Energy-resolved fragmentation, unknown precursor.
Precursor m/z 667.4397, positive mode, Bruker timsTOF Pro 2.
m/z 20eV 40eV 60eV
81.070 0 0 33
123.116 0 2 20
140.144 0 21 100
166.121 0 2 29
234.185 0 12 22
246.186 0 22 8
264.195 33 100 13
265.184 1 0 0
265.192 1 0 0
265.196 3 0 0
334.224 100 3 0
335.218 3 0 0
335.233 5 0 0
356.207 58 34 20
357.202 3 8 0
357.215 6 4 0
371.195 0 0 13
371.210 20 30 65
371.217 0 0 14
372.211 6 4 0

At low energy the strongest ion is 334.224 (C17H28N5O2+), but at high energy 140.144 (C9H18N+) outgrows it.
Precursor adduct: [2M+H]+
Annotated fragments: 334.224 C17H28N5O2+, 234.185 C15H24NO+, 166.121 C10H16NO+, 140.144 C9H18N+, 123.116 C9H15+, 81.070 C6H9+
Empirical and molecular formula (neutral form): C17H27N5O2
Give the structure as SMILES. O=C(CC1(n2cnnn2)CCOCC1)NC1CC1C1CCCCC1
